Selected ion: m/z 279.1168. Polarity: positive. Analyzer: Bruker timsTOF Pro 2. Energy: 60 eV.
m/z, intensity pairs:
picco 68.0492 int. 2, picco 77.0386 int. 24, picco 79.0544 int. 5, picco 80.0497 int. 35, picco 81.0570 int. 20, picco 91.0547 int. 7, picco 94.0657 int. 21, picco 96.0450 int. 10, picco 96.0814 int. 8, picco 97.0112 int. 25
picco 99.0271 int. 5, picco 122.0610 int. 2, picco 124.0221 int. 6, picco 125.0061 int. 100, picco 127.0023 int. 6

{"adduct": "[M+H]+", "formula": "C14H18N2O2S", "smiles": "CCC(NC(=O)c1ccc(C)s1)c1c(C)noc1C", "name": "N-[1-(3,5-dimethyl-1,2-oxazol-4-yl)propyl]-5-methylthiophene-2-carboxamide"}
